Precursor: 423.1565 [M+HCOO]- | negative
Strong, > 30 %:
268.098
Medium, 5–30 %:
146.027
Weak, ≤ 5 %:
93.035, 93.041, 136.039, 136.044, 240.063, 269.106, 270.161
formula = C22H22N2O4
fragments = 268.098 C16H14NO3-; 93.035 C6H5O-
smiles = Cc1noc(C)c1COc1cccc(C(=O)NC2CCOc3ccccc32)c1
instrument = Bruker timsTOF Pro 2
collision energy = 40 eV
ccs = 203.3
